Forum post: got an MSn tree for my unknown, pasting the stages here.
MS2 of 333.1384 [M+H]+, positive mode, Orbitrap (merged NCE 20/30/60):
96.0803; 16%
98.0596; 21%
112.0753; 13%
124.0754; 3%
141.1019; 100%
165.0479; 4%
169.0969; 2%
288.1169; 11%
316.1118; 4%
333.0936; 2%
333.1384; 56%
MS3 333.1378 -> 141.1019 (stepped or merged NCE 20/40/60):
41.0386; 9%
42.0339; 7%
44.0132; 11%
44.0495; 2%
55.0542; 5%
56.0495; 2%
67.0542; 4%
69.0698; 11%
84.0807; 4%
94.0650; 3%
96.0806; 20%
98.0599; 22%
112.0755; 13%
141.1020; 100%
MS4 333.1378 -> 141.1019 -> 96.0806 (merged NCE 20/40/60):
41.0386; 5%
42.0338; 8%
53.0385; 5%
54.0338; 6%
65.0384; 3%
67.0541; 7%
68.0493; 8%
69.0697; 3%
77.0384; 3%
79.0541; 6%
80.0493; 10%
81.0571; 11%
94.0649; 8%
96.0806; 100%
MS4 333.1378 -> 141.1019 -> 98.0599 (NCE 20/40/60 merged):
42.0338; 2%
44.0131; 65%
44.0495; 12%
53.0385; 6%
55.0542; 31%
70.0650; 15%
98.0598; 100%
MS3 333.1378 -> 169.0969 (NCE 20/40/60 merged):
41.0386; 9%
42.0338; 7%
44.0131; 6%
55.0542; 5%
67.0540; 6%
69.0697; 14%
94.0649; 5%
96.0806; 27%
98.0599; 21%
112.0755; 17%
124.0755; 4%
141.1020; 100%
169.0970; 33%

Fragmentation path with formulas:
C16H21N4O2S+ -(C9H8N2OS)-> C7H13N2O+ -(CH3NO)-> C6H10N+
C16H21N4O2S+ -(C9H8N2OS)-> C7H13N2O+ -(C2H5N)-> C5H8NO+
C16H21N4O2S+ -(C8H8N2S)-> C8H13N2O2+
Formula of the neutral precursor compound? C16H20N4O2S
SMILES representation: Cc1ccc2nc(NC(=O)CN3CCC(C(N)=O)CC3)sc2c1
Putative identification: 1-{2-[(6-methyl-1,3-benzothiazol-2-yl)amino]-2-oxoethyl}piperidine-4-carboxamide
